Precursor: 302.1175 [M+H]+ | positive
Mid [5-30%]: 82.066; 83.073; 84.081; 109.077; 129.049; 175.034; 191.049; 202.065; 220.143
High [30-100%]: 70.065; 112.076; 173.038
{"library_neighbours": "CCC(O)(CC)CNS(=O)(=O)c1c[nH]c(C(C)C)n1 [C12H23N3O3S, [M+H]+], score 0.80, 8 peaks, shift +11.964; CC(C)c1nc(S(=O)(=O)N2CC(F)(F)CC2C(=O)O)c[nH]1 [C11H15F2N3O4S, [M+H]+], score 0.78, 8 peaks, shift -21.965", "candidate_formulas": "C9H20FN3O5S (-1.8 ppm), C12H19N3O4S (+2.0 ppm), C10H22ClFN3O2P (-6.6 ppm), C12H20ClN5S (-8.5 ppm); 42 CHNOPSFCl formulas within 10 ppm", "formula": "C12H19N3O4S", "fragments": "173.038 C6H9N2O2S+; 112.076 C6H10NO+; 109.077 C6H9N2+; 84.081 C5H10N+; 70.065 C4H8N+", "smiles": "CC(C)c1nc(S(=O)(=O)N2CCCC(C(=O)O)C2)c[nH]1", "instrument": "Bruker timsTOF Pro 2", "collision_energy": "40 eV", "ccs": "165.4"}
